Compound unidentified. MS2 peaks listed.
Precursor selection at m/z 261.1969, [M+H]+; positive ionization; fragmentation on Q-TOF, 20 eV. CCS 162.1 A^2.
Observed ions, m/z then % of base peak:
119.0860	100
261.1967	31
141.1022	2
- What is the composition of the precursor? C16H25N2O+
- Which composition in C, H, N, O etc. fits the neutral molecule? C16H24N2O
- From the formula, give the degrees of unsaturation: 6
- Detected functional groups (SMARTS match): amide, secondary amine, benzene ring
- Can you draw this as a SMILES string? Cc1cccc(C)c1CNC1CCCCC1C(N)=O
- What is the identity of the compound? 2-{[(2,6-dimethylphenyl)methyl]amino}cyclohexane-1-carboxamide
